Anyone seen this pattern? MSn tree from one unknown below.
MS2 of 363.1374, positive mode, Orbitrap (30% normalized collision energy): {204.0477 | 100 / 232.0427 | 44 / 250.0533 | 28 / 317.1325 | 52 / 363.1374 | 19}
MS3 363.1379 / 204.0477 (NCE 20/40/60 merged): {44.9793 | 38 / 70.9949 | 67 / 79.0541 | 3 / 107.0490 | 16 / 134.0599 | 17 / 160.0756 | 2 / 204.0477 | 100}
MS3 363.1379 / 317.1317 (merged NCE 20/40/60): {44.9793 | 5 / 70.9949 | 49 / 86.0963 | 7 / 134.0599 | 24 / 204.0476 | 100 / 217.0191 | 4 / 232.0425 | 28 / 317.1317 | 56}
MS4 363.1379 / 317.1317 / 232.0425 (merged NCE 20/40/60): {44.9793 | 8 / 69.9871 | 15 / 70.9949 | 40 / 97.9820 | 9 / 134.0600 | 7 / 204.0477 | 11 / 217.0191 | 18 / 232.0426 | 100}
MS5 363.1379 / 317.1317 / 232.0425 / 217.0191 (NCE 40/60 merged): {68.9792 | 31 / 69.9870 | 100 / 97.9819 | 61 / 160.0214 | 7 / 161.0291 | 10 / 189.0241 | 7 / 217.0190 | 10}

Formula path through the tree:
C18H23N2O4S+, minus C7H13NO3 gives C11H10NOS+
C18H23N2O4S+, minus CH2O2 gives C17H21N2O2S+, minus C5H11N gives C12H10NO2S+, minus CH3 gives C11H7NO2S+
Adduct	[M+H]+
Formula	C18H22N2O4S
Smiles	COc1ccccc1-c1nc(CC(=O)NC(CC(C)C)C(=O)O)cs1
